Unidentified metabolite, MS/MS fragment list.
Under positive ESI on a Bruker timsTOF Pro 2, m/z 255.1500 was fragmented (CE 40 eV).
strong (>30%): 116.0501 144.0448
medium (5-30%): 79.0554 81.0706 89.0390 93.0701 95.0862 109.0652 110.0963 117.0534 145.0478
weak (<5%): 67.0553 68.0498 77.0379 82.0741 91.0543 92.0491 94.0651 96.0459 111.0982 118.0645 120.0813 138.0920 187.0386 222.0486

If [M+H-2H2O]+ is correct, the neutral compound is 255.1500 + 35.0139 = 290.1639 Da.
15 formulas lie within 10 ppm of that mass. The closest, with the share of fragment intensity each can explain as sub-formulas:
C16H22N2O3 +2.8 ppm, 94%
C10H23N6O2P +6.3 ppm, 94%
C11H22F4N2O2 +7.3 ppm, 50%
C9H19FN8O2 +8.1 ppm, 53%
Equal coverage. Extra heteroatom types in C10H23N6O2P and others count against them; C16H22N2O3 stands (+2.8 ppm, RDBE 7).
Fragment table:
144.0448 C9H6NO+, loss of C7H13N
109.0652 C7H9O+, loss of C9H10N2
95.0862 C7H11+, loss of C9H8N2O
93.0701 C7H9+, loss of C9H10N2O
91.0543 C7H7+, loss of C9H12N2O
81.0706 C6H9+, loss of C10H10N2O
79.0554 C6H7+, loss of C10H12N2O
For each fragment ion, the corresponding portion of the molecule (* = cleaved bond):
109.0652 *C1CCC2(CCC2)O1
81.0706 *CCC1(*)CCC1
79.0554 *CCC1(*)CCC1
Formula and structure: C16H22N2O3; C=CC1OCCC1c1noc(CC2CCC3(CCC3)O2)n1
